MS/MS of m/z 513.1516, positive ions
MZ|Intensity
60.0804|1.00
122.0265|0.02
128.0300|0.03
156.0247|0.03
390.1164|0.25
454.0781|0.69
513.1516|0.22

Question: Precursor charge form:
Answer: [M+H]+
Question: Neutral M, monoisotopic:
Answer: 512.1442
Question: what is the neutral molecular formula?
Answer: C24H22F2N6O3S
Question: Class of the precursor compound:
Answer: Organooxygen compounds / Carbonyl compounds
Question: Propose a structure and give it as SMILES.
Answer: CCN(C)S(=O)(=O)Nc1ccc(F)c(C(=O)c2c[nH]c3ncc(-c4cnc(C5CC5)nc4)cc23)c1F
Question: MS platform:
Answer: Orbitrap ID-X
Question: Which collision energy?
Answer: 20% (normalized)
